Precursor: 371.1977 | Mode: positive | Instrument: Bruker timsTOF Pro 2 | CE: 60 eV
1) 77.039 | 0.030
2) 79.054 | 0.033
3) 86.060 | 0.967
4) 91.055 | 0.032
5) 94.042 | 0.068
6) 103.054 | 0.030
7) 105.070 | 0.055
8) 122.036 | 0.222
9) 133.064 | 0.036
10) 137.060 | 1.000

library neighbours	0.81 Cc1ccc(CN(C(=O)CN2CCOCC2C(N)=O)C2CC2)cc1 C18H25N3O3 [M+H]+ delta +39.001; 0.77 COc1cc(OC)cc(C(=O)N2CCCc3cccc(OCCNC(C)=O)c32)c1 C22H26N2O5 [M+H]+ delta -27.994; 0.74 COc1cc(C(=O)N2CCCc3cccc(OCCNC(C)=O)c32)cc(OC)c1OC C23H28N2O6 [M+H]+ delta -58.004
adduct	[M+H]+
neutral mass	370.1893
formula	C21H26N2O4
fragments	137.060 C8H9O2+; 122.036 C7H6O2+; 105.070 C8H9+; 94.042 C6H6O+; 86.060 C4H8NO+
diagnostic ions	91.055 = benzyl/tropylium; 77.039 = phenyl
rdbe	10
groups	amide; alcohol; methoxy; secondary amine; benzene ring
smiles	CCNC(=O)COc1ccc(CNC2c3ccccc3CC2O)cc1OC
